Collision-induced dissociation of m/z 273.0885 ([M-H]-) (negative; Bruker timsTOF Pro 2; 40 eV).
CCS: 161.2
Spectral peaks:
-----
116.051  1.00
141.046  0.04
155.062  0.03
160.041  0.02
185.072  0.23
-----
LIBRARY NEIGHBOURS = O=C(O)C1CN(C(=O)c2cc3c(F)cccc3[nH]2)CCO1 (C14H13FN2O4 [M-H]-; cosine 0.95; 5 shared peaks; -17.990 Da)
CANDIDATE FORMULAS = C6H16ClFN6O3 (+0.5 ppm), C14H14N2O4 (+1.5 ppm), C7H11F5N6 (-2.8 ppm), C11H21ClF2OS (-4.4 ppm); 33 CHNOPSFCl formulas within 10 ppm
FORMULA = C14H14N2O4
GROUPS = carboxylic acid; amide; benzene ring; indole; morpholine
SMILES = c1cccc2cc(C(=O)N3CCOC(C(=O)O)C3)[nH]c12
